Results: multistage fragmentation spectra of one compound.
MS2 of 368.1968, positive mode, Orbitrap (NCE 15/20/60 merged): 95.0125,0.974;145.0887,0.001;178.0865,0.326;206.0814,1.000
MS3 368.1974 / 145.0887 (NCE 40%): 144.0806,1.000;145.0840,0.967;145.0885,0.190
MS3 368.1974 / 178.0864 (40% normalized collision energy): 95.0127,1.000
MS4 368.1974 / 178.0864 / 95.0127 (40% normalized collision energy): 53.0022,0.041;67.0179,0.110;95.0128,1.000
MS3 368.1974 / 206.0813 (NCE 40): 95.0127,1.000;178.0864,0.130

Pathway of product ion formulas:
C21H26N3O3+, minus C11H15N2O3 gives C10H11N+
C21H26N3O3+, minus C11H14N2O gives C10H12NO2+, minus C5H9N gives C5H3O2+
C21H26N3O3+, minus C10H14N2 gives C11H12NO3+
Which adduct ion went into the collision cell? [M+H]+. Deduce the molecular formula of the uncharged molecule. C21H25N3O3. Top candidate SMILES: CN1CCN(C(=O)C2CCCCN2C(=O)c2ccco2)Cc2ccccc21.
